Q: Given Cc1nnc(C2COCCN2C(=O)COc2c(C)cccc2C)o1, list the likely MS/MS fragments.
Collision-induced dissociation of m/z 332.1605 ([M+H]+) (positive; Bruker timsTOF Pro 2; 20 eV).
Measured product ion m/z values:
strong (>30%): 135.0810 [C9H11O+] 219.1134
medium (5-30%): 105.0703 [C8H9+] 127.0634 [C6H9NO2+] 182.0930 [C8H12N3O2+] 210.0877 [C9H12N3O3+] 248.1287 [C14H18NO3+] 332.1607 [C17H22N3O4+]
